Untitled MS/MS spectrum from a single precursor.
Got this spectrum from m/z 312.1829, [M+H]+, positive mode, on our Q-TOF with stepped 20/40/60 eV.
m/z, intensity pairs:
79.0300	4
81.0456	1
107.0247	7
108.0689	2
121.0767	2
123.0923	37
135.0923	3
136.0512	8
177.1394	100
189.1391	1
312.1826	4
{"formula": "C17H21N5O", "smiles": "c1(C(=O)N2CC(C)(C)C2c2nccn2CC2CC2)cccnn1"}
